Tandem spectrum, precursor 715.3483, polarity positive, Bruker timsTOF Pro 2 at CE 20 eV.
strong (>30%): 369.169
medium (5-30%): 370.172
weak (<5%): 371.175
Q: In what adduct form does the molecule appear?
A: [2M+Na]+
Q: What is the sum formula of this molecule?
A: C21H22N4O
